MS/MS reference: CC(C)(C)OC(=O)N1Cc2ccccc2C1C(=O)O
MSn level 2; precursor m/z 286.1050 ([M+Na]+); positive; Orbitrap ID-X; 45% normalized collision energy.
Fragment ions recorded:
ms2 = [(286.105,32,"C14H17NNaO4+"),(258.074,36,"C12H13NNaO4+"),(257.066,34,"C12H12NNaO4+"),(256.058,4,"C12H11NNaO4+"),(242.115,4,"C13H17NNaO2+"),(242.042,100),(230.042,8,"C10H9NNaO4+"),(68.013,4,"C3H2NO+")]
